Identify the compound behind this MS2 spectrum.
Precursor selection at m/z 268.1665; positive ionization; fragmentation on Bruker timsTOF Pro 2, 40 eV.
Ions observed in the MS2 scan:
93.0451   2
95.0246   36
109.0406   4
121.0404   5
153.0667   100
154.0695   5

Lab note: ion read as [M+H]+, so M = 268.1665 - 1.0073 = 267.1592 Da.
How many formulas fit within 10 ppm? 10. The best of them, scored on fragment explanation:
C11H26NO4P -2.7 ppm, 97%
C12H26ClNO3 -3.4 ppm, 96%
C13H21N3O3 +3.5 ppm, 97%
Coverage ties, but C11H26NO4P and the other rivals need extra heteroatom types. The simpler C13H21N3O3 is right (+3.5 ppm; RDBE 5).
Fragment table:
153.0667 C7H9N2O2+, loss of C6H13NO
121.0404 C6H5N2O+, loss of C7H17NO2
109.0406 C5H5N2O+, loss of C8H17NO2
95.0246 C4H3N2O+, loss of C9H19NO2
Bond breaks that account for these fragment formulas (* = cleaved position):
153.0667 *C(=O)c1ccn(CCOC)n1
121.0404 *CCn1ccc(C(*)=O)n1
95.0246 *C(=O)c1ccn(*)n1
In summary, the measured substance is COCCn1ccc(C(=O)N2CCOCC(C)C2)n1, of composition C13H21N3O3.
